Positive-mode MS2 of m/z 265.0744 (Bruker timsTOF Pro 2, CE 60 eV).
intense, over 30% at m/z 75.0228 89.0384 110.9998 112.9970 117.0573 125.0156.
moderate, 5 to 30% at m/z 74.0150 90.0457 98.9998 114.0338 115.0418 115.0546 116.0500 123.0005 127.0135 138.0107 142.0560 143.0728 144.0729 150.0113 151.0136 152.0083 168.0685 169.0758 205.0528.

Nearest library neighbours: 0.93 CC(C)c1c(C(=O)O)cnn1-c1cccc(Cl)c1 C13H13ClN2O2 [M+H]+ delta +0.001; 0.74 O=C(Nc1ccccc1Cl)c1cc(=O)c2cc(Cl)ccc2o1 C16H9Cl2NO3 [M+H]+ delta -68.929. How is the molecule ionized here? [M+H]+. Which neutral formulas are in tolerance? C13H13ClN2O2 (+2.2 ppm), C10H17Cl2F3 (+4.5 ppm), C6H15F2N2O5P (-5.8 ppm), C6H15F3N4S2 (-7.2 ppm), C6H10ClFN8O (+8.0 ppm); 33 CHNOPSFCl formulas within 10 ppm. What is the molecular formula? C13H13ClN2O2. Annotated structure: CC(C)c1c(C(=O)O)cnn1-c1ccc(Cl)cc1.
